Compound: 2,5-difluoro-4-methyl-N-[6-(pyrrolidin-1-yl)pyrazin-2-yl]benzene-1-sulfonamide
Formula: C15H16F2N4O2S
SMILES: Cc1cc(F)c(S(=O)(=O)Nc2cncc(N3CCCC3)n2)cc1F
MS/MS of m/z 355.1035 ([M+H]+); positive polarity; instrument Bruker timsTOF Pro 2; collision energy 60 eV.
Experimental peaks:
68.038 [12%] 70.066 [10%] [C4H8N+] 82.054 [16%] 94.040 [5%] [C4H4N3+] 95.049 [6%] 95.061 [6%] 108.056 [9%] 109.064 [100%] 135.067 [50%] 136.088 [32%] 137.095 [47%] 163.099 [5%]
